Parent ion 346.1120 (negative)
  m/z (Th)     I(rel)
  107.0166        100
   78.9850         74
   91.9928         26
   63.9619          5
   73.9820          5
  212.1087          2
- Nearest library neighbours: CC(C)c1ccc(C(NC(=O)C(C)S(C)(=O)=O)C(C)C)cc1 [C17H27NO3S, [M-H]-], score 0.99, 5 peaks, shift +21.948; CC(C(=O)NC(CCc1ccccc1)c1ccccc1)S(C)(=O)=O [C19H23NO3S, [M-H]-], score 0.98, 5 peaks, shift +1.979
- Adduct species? [M-H]-
- Possible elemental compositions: C18H21NO4S (+0.4 ppm), C13H22ClN5O2S (+2.9 ppm), C9H20F2N5O5P (+6.5 ppm); 69 CHNOPSFCl formulas within 10 ppm
- Molecular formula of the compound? C18H21NO4S
- What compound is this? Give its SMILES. Cc1cc(C)cc(Oc2ccc(NC(=O)C(C)S(C)(=O)=O)cc2)c1
- MS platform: Bruker timsTOF Pro 2
- Collision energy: 40 eV
- CCS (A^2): 217.7
